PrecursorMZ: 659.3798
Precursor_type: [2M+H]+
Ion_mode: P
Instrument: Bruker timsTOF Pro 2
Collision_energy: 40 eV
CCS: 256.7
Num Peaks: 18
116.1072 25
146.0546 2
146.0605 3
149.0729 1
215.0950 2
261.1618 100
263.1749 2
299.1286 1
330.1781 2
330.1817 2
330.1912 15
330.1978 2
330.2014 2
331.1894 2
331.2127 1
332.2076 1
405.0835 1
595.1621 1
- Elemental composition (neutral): C17H23N5O2
- SMILES: c1cc(CNC(=O)N2CCOC(CC)C2)ccc1Cn1cncn1
